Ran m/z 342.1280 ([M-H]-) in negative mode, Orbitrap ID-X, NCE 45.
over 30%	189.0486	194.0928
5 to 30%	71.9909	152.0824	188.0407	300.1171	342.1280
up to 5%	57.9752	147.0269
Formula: C18H21N3O2S
Precursor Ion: C18H20N3O2S-
Fragments: 300.1171 C16H18N3OS-; 189.0486 C10H9N2S-; 188.0407 C10H8N2S-
Neutral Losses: C2H2O (ketene) to 300.1171
Smiles: CC(=O)N1CCC(C(=O)Nc2nc(-c3ccccc3C)cs2)CC1
